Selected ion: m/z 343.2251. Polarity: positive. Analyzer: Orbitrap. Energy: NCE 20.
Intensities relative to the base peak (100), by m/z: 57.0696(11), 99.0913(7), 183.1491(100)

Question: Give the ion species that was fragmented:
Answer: [M+H]+
Question: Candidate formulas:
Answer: C17H30F4O2 (-1.1 ppm), C17H31ClN4O (-2.4 ppm), C18H26N6O (+3.0 ppm), C12H28F2N6O3 (-3.7 ppm), C22H30O3 (-4.9 ppm); 13 CHNOPSFCl formulas within 5 ppm
Question: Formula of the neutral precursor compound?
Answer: C18H26N6O
Question: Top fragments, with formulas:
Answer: 183.1491 C10H19N2O+; 99.0913 C5H11N2+; 57.0696 C4H9+
Question: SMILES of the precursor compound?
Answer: n1nc(CN2CCN(C(=O)C(C)(C)C)CC2)n(-c2ccc(C)cc2)n1
